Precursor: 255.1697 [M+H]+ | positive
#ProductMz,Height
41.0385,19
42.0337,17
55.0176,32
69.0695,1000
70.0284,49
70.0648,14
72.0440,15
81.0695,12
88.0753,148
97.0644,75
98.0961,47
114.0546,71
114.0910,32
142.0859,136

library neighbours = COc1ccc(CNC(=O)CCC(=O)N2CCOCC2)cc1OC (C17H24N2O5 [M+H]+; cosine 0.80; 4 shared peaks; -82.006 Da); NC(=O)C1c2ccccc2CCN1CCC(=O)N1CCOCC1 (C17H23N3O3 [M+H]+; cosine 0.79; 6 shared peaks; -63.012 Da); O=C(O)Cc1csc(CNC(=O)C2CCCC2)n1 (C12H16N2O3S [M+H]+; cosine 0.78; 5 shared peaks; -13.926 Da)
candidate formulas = C11H24F2N2S (-1.6 ppm), C13H22N2O3 (-2.4 ppm), C13H25ClF2 (+4.5 ppm); 5 CHNOPSFCl formulas within 5 ppm
formula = C13H22N2O3
fragments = 142.0859 C7H12NO2+, 114.0910 C6H12NO+, 114.0546 C5H8NO2+, 98.0961 C6H12N+, 97.0644 C6H9O+, 88.0753 C4H10NO+, 70.0284 C3H4NO+, 69.0695 C5H9+
smiles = O=C(NCCC(=O)N1CCOCC1)C1CCCC1
instrument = Orbitrap ID-X
collision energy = NCE 60%
